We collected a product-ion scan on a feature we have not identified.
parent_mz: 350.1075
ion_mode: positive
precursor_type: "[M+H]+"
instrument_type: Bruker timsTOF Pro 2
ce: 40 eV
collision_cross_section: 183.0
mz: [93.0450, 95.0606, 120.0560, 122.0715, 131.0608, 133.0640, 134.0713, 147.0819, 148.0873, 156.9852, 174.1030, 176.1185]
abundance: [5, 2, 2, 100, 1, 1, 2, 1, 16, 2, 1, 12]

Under [M+H]+, neutral M equals 350.1075 - 1.0073 = 349.1002 Da.
Elemental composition C17H17ClFN3O2 (+2.6 ppm, RDBE 10), picked from 84 formulas within 10 ppm.
Identify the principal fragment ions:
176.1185 C10H14N3+, loss of C7H4ClFO2
148.0873 C8H10N3+, loss of C9H8ClFO2
122.0715 C6H8N3+, loss of C11H10ClFO2
93.0450 C5H5N2+, loss of C12H13ClFNO2
Structure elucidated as c1cnc(N2CCC(O)CC2)c(NC(=O)c2ccc(Cl)cc2F)c1; its formula is C17H17ClFN3O2.
